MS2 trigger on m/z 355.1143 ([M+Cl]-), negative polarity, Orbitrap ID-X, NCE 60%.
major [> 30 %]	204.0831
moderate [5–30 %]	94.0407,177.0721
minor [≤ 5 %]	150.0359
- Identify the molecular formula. C16H18F2N4O
- Give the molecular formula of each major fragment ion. 204.0831 C12H11FNO-; 177.0721 C11H10FO-; 150.0359 C8H5FNO-; 94.0407 C4H4N3-
- Unsaturation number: 9
- Assigned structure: CC(NC(=O)C1(c2ccc(F)cc2F)CCCC1)c1ncn[nH]1
